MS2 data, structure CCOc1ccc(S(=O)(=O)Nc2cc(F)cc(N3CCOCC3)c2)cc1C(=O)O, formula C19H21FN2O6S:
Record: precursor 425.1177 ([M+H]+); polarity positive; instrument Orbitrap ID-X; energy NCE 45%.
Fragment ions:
168.0817 (0.18) 169.0895 (0.24) 189.1384 (0.16)
194.0845 (1.00) 196.1001 (0.78)
